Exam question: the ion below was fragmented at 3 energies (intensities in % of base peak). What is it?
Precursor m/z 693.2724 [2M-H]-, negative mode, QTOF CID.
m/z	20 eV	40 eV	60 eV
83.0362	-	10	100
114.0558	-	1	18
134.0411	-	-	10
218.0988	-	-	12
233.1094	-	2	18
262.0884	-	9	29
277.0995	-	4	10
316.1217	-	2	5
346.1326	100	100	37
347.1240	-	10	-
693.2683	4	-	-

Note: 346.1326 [C16H17FN5O3-] is the top peak at low CE, replaced by 83.0362 [C2H3N4-] once the energy is high.
Question: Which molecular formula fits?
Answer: C16H18FN5O3
Question: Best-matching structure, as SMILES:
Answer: Cc1nnnn1C(Cc1ccc(F)cc1)C(=O)N1CCC(C(=O)O)C1
